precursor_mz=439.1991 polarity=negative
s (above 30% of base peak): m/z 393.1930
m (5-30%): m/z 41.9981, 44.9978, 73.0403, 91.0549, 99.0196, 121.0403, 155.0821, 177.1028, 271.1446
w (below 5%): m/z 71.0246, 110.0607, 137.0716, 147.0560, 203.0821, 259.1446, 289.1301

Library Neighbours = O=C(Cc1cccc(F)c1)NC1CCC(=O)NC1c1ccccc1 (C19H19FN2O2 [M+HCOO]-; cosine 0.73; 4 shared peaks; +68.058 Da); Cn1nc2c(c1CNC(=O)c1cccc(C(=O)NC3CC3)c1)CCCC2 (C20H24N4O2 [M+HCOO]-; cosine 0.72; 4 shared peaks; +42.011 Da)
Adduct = [M+HCOO]-
Candidate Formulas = C22H26N4O3 (+1.0 ppm), C12H27FN10O2S (-3.6 ppm), C17H26F4N4O2 (+4.3 ppm), C15H23FN10O2 (+4.9 ppm); 39 CHNOPSFCl formulas within 5 ppm
Formula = C22H26N4O3
Neutral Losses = CH2O2 (formic acid from the adduct) to 393.1930
Smiles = C(NC(=O)C1CCCN(C(=O)c2ccncc2)C1)C(=O)NCCc1ccccc1
Instrument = Orbitrap ID-X
Collision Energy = merged NCE 15/20/60
